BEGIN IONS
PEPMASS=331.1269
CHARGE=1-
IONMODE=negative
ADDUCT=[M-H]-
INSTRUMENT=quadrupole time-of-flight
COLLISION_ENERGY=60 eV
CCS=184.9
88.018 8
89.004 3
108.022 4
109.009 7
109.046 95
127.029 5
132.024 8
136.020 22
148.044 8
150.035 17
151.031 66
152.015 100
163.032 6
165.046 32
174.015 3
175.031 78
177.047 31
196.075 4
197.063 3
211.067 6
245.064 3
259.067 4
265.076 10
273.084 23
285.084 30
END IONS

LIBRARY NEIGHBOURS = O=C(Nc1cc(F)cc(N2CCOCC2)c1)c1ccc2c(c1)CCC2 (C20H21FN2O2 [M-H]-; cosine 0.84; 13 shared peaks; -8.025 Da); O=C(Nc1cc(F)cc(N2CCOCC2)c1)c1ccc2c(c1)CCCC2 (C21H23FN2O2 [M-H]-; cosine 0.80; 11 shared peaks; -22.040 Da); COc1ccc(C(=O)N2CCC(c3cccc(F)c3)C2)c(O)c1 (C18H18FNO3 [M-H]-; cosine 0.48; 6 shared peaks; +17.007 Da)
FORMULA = C18H18F2N2O2
GROUPS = amide; aniline nitrogen; benzene ring; morpholine; aryl fluoride
SMILES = Cc1cc(C(=O)Nc2cc(F)cc(N3CCOCC3)c2)ccc1F
